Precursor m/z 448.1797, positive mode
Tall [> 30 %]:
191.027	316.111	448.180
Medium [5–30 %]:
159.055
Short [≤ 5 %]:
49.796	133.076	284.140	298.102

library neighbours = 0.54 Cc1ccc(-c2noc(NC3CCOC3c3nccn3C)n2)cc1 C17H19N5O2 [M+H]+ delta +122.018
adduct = [M+H]+
formula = C24H25N5O2S
fragments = 191.027 C9H7N2OS+, 159.055 C9H7N2O+
groups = amide, benzene ring, piperidine, thiophene, pyrazole
smiles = Cc1ccccc1-c1noc(CC2CCCN(C(=O)c3cc(-c4cccs4)nn3C)C2)n1
instrument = Orbitrap ID-X
collision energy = NCE 20
